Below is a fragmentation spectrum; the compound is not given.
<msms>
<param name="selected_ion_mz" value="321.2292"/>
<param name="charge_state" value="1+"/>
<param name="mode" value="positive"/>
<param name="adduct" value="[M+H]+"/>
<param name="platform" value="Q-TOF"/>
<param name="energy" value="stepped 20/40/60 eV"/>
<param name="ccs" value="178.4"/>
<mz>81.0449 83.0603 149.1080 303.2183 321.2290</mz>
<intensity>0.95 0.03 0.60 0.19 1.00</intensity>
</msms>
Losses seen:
H2O (water) to 303.2183
Provide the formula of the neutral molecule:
C17H28N4O2
Assigned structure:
CNC(=O)CC1(O)CCCN(Cc2ccn(C3CCCC3)n2)C1
Name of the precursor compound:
2-{1-[(1-cyclopentyl-1H-pyrazol-3-yl)methyl]-3-hydroxypiperidin-3-yl}-N-methylacetamide
